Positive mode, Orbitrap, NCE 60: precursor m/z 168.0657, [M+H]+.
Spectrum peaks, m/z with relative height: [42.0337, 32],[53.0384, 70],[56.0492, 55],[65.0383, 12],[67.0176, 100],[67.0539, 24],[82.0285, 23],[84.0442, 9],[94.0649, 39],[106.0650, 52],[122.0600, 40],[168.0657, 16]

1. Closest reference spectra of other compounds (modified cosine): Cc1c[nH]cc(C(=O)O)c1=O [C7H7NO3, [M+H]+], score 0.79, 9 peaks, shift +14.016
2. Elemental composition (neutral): C8H9NO3
3. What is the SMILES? Cc1cc(=O)c(C(=O)O)cn1C
